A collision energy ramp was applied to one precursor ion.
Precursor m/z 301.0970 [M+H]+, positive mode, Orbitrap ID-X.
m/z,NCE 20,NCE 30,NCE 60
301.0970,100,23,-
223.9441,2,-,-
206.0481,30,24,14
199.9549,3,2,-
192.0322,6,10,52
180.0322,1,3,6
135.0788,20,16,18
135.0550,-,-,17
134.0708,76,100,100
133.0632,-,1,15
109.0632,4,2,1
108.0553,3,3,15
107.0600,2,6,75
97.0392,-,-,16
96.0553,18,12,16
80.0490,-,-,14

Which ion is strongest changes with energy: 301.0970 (C14H14ClN6+) at the low end, 134.0708 (C7H8N3+) at the high end.
{"formula": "C14H13ClN6", "smiles": "CN(c1ncc(C#N)cc1Cl)C1CN(c2cnccn2)C1"}
